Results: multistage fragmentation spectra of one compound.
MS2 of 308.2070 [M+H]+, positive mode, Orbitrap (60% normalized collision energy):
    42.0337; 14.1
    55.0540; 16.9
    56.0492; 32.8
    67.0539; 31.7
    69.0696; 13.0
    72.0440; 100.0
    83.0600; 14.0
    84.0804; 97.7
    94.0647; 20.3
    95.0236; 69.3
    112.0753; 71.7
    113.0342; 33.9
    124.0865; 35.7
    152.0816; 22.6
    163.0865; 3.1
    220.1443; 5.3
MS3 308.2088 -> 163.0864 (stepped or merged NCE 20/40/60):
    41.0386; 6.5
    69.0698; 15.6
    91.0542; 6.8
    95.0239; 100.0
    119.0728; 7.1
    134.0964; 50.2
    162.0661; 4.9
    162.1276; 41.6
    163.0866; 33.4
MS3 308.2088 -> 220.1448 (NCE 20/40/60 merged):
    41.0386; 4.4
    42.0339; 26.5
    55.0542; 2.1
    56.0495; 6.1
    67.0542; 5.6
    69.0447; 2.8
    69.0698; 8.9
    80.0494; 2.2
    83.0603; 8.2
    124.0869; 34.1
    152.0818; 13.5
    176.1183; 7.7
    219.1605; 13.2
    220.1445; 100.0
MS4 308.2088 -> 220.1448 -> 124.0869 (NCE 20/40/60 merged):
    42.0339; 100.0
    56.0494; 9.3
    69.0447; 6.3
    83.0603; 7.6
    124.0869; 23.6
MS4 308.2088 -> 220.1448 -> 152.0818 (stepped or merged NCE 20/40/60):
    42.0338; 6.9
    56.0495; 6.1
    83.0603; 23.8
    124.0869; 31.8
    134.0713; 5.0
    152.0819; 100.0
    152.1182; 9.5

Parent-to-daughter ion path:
C15H26N5O2+ -(C6H15N3O)-> C9H11N2O+
C15H26N5O2+ -(C3H8N2O)-> C12H18N3O+ -(C6H8O)-> C6H10N3+
C15H26N5O2+ -(C3H8N2O)-> C12H18N3O+ -(C5H8)-> C7H10N3O+
Formula: C15H25N5O2
Smiles: CCc1nn(C)cc1NC(=O)C1CCN(C(=O)N(C)C)CC1
